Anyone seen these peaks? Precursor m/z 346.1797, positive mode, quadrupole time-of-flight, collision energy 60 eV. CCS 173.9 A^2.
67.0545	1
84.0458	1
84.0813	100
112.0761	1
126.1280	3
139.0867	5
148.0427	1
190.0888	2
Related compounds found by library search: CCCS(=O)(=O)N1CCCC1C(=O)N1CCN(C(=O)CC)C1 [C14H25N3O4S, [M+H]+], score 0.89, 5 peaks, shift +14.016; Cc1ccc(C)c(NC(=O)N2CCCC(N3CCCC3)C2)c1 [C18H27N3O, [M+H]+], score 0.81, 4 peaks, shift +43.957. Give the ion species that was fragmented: [M+H]+. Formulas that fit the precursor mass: C15H27N3O4S (+0.6 ppm), C16H20FN7O (+3.1 ppm), C9H28N7O3PS (+3.6 ppm), C16H28NO5P (+5.5 ppm), C12H29Cl2N5O2 (+7.5 ppm); 46 CHNOPSFCl formulas within 10 ppm. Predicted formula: C15H27N3O4S. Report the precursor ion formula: C15H28N3O4S+. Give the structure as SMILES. CCCS(=O)(=O)N1CCCCC1C(=O)NCCC1CCC(=O)N1. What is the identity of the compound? N-[2-(5-oxopyrrolidin-2-yl)ethyl]-1-(propane-1-sulfonyl)piperidine-2-carboxamide.
